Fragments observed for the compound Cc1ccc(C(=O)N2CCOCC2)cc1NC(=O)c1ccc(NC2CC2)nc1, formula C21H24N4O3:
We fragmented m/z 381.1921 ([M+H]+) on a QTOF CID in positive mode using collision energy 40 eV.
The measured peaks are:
0-5%: [106.066; 133.077; 159.056; 193.077; 211.087; 251.108; 267.120]
5-30%: [121.040; 134.061; 266.129]
30-100%: [161.072; 294.124]
Ion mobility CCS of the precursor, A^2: 193.4
